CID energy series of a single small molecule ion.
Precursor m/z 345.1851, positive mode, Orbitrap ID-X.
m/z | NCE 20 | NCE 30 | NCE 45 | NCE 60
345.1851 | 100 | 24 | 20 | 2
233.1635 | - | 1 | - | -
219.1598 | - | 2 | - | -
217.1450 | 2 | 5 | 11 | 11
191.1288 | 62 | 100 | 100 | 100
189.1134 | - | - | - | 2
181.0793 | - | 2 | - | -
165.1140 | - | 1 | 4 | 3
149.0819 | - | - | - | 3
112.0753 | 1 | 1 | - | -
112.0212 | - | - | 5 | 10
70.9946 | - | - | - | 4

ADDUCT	[M+H]+
FRAGMENTS	217.1450 C12H17N4+
FORMULA	C17H24N6S
SMILES	CC(C)(C)c1nc2c(c(N3CCN(c4cnsn4)CC3)n1)CCC2
NAME	1-{2-tert-butyl-5H,6H,7H-cyclopenta[d]pyrimidin-4-yl}-4-(1,2,5-thiadiazol-3-yl)piperazine
